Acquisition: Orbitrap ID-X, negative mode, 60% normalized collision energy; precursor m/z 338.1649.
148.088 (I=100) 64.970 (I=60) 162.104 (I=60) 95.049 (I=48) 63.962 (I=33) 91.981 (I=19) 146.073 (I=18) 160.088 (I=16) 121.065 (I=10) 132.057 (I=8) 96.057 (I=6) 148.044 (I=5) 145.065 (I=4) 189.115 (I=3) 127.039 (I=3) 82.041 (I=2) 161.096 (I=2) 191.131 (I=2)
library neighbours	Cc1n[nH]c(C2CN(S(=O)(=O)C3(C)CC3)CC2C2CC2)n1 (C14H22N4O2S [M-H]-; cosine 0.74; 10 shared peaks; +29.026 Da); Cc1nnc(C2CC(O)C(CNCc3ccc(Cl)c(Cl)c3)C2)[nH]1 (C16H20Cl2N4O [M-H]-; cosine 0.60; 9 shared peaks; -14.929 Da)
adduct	[M-H]-
formula	C15H25N5O2S
precursor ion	C15H24N5O2S-
smiles	Cc1nc(C2CN(S(=O)(=O)N3CCCCC3)CC2C2CC2)n[nH]1
